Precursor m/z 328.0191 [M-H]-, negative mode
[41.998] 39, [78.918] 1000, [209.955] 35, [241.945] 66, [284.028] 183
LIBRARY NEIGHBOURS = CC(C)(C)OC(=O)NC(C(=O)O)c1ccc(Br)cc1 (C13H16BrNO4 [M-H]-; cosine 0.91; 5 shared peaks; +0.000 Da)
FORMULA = C13H16BrNO4
FRAGMENTS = 241.945 C8H5BrNO3-; 78.918 Br-; 41.998 CNO-
DIAGNOSTIC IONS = 78.918 = bromide, 41.998 = cyanate
SMILES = O=C(NC(C(=O)O)c1ccccc1Br)OC(C)(C)C
INSTRUMENT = Orbitrap ID-X
COLLISION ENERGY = stepped or merged NCE 15/20/60
